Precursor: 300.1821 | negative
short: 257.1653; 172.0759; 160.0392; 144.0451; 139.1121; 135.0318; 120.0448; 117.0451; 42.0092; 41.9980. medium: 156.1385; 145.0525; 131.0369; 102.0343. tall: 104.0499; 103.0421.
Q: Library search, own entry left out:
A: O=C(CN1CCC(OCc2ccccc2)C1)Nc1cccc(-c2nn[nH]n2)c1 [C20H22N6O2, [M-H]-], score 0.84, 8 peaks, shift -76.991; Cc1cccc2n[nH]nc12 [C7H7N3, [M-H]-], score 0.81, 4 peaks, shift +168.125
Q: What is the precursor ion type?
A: [M-H]-
Q: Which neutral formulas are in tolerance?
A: C11H23F4N5 (+1.4 ppm), C16H23N5O (-2.9 ppm), C8H25ClFN9 (-3.9 ppm); 5 CHNOPSFCl formulas within 5 ppm
Q: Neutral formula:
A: C16H23N5O
Q: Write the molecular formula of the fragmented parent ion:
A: C16H22N5O-
Q: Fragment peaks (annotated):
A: 156.1385 C9H18NO-, 139.1121 C9H15O-, 104.0499 C7H6N-, 103.0421 C7H5N-, 102.0343 C7H4N-
Q: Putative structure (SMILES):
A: CC(CC(=O)Nc1ccccc1-c1nn[nH]n1)CC(C)(C)C
Q: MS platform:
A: Orbitrap ID-X
Q: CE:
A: 60% (normalized)
